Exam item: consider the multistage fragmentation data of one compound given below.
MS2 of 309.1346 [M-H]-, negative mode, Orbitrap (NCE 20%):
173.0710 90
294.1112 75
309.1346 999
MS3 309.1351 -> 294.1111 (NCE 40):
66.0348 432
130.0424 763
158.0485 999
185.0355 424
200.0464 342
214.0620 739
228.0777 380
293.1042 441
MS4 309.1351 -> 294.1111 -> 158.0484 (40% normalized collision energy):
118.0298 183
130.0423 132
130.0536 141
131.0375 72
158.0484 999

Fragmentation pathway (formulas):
C17H17N4O2- -(CH3)-> C16H14N4O2- -(C7H8N2O)-> C9H6N2O-
FORMULA	C17H18N4O2
NAME	3-(4-methoxyphenyl)-N-[2-(1H-pyrrol-1-yl)ethyl]-1H-pyrazole-4-carboxamide
SMILES	COc1ccc(-c2[nH]ncc2C(=O)NCCn2cccc2)cc1
